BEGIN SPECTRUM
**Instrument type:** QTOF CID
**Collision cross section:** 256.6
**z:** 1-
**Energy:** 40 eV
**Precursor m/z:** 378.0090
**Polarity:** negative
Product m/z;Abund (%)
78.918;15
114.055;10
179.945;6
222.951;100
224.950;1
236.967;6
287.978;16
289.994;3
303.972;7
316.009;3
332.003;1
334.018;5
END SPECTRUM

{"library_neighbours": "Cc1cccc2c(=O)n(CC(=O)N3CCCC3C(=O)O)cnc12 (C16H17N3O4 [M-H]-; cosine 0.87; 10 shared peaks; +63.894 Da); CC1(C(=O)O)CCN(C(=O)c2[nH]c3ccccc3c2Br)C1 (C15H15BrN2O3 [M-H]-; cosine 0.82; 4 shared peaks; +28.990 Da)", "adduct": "[M-H]-", "neutral_mass": "379.0168", "formula": "C15H14BrN3O4", "fragments": "287.978 C12H7BrN3O-; 222.951 C8H4BrN2O-; 78.918 Br-", "smiles": "O=C(O)C1CCCN1C(=O)Cn1cnc2ccc(Br)cc2c1=O"}
